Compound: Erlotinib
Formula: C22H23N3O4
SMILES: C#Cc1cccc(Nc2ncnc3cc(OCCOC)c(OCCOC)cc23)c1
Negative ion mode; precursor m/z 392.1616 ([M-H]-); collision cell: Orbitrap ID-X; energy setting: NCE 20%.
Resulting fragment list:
274.061:3 275.069:3 302.092:3[C18H12N3O2-] 333.110:47 392.160:100[C22H22N3O4-]
